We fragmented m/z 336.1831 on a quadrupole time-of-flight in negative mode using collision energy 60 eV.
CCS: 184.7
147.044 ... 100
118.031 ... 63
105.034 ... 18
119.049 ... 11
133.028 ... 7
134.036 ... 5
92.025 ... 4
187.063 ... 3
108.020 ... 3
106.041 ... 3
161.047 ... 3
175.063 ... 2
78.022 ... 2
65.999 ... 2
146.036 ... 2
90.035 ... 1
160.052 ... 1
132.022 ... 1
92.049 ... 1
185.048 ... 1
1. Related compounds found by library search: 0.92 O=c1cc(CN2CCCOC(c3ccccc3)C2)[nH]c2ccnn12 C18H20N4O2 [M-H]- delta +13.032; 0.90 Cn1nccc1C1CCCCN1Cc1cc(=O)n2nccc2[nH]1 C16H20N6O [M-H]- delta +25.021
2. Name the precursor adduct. [M-H]-
3. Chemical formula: C19H23N5O
4. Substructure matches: tertiary amine, aniline nitrogen, benzene ring, piperidine, pyrazole, pyrimidine
5. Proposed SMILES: CN(Cc1cc(=O)n2nccc2[nH]1)C1CCCN(c2ccccc2)C1
6. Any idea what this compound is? 5-{[methyl(1-phenylpiperidin-3-yl)amino]methyl}-4H,7H-pyrazolo[1,5-a]pyrimidin-7-one
